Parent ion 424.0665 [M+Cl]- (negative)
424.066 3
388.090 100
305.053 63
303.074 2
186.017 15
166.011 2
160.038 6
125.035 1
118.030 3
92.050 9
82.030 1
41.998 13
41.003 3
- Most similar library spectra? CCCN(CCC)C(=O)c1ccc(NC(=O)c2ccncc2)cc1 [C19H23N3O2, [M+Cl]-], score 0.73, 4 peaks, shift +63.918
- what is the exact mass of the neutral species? 389.0987
- Which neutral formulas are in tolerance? C15H18F6NO2P (-2.1 ppm), C10H21F5N3O3PS (+2.5 ppm), C19H14F3N3O3 (-4.2 ppm), C11H25Cl2N7S2 (-4.9 ppm); 77 CHNOPSFCl formulas within 5 ppm
- Determine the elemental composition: C19H14F3N3O3
- Groups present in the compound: amide; benzene ring; trifluoromethyl
- What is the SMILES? Cc1cc(C(=O)Nc2cccc(C(=O)Nc3cccc(C(F)(F)F)c3)c2)on1
- Instrument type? Orbitrap ID-X, MSn scans merged into one pseudo-MS2
- CE: stepped or merged NCE 15/20/40/60
